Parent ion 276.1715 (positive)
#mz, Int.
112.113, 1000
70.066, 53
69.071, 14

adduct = [M+H]+
formula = C15H21N3O2
fragments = 112.113 C7H14N+, 70.066 C4H8N+
rdbe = 7
smiles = Cc1cc(-c2noc(CN3CCC(C)CC3)n2)c(C)o1
name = 1-{[3-(2,5-dimethylfuran-3-yl)-1,2,4-oxadiazol-5-yl]methyl}-4-methylpiperidine
instrument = Bruker timsTOF Pro 2
collision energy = 20/40/60 eV combined
ccs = 172.0
